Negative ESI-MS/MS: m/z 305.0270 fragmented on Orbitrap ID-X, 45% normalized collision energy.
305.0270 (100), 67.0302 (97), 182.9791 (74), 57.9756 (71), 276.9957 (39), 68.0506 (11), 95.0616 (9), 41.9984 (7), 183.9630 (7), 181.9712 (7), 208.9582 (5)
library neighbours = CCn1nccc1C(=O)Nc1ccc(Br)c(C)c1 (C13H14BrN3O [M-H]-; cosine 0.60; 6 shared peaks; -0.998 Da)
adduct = [M-H]-
formula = C13H11ClN4OS
fragments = 276.9957 C11H6ClN4OS-; 182.9791 C7H4ClN2S-; 67.0302 C3H3N2-
diagnostic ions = 41.9984 = cyanate
groups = amide, benzene ring, pyrazole, thiazole, aryl chloride
smiles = CCn1nccc1C(=O)Nc1nc2c(Cl)cccc2s1
